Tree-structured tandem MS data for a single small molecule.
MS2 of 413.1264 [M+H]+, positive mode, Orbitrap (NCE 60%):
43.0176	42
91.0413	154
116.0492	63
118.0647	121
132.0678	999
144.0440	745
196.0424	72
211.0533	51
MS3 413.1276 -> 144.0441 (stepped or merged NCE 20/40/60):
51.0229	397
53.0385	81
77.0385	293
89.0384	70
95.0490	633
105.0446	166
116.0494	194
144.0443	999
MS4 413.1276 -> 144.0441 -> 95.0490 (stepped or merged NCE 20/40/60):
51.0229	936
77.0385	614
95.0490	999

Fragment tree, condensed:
C20H21N4O4S+ -(C11H15N3O3S)-> C9H6NO+
1. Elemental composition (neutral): C20H20N4O4S
2. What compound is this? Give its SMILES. O=S(C)(=O)Nc1ccc(C(C)=NNC(=O)c2c(-c3ccccc3)noc2C)cc1
3. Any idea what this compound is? N-(4-{N-[(5-methyl-3-phenyl-4-isoxazolyl)carbonyl]ethanehydrazonoyl}phenyl)methanesulfonamide
